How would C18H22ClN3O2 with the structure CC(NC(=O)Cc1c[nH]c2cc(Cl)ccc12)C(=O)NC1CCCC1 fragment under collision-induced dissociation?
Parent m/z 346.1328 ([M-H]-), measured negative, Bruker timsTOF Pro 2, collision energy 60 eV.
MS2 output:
155.119 100
138.092 65
162.010 41
139.088 33
84.082 30
82.067 26
164.027 20
87.057 19
150.011 14
190.008 4
80.050 3
153.101 2
Collision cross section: 188.0
